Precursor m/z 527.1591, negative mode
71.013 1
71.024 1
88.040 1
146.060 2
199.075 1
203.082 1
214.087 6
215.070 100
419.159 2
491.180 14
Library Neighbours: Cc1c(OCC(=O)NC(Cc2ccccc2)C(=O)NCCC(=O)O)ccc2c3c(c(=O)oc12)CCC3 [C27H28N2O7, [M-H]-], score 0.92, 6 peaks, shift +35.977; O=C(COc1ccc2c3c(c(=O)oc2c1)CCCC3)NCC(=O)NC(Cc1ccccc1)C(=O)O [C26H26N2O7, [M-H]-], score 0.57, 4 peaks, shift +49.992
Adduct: [M+Cl]-
Neutral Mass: 492.1897
Candidate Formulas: C27H28N2O7 (+0.1 ppm), C20H33F5N2O2S2 (-1.3 ppm), C20H34ClFN6OS2 (-2.3 ppm), C16H29F4N6O5P (+4.8 ppm); 164 CHNOPSFCl formulas within 5 ppm
Formula: C27H28N2O7
Fragments: 491.180 C27H27N2O7-, 215.070 C13H11O3-, 214.087 C13H12NO2-
Smiles: Cc1cc(OCC(=O)NC(Cc2ccccc2)C(=O)NCCC(=O)O)c2c3c(c(=O)oc2c1)CCC3
Name: EiM07-17368
Instrument: Orbitrap ID-X
Collision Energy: merged NCE 15/20/60
